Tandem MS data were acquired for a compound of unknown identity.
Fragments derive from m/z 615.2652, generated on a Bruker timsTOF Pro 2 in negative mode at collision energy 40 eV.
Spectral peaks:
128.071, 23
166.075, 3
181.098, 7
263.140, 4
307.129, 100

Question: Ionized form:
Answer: [2M-H]-
Question: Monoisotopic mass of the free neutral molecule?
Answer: 308.1372
Question: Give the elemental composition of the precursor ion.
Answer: C30H39N4O10-
Question: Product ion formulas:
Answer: 307.129 C15H19N2O5-, 263.140 C14H19N2O3-, 181.098 C9H13N2O2-, 128.071 C6H10NO2-
Question: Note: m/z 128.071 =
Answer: C6H10NO2-
Question: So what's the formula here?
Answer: C15H20N2O5
Question: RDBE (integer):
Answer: 7
Question: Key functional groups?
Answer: carboxylic acid, amide, piperidine, furan
Question: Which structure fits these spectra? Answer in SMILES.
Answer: Cc1ccc(C(=O)N(C)CC(=O)N2CCCC(C(=O)O)C2)o1
